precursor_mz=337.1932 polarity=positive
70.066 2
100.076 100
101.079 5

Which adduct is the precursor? [M+H]+. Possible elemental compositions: C19H29O3P (+1.5 ppm), C18H25FN2O3 (+3.0 ppm), C16H27F3N2S (+3.6 ppm), C13H28N4O4S (+8.3 ppm); 33 CHNOPSFCl formulas within 10 ppm. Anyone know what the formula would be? C18H25FN2O3. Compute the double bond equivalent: 7. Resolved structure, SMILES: O=C(CN1CCOCC1)N1CCC(O)(Cc2cccc(F)c2)CC1. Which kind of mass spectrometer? Bruker timsTOF Pro 2. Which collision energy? 40 eV. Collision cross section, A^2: 186.5.
